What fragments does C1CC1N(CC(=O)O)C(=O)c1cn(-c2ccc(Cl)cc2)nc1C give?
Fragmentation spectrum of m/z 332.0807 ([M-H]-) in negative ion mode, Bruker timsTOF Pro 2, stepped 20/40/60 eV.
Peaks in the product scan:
S >30%:
190.0424	247.0643	288.0907 [C15H15ClN3O-]	332.0808 [C16H15ClN3O3-]
M 5-30%:
150.0116	178.0059	191.0389 [C10H8ClN2-]	314.0696 [C16H13ClN3O2-]
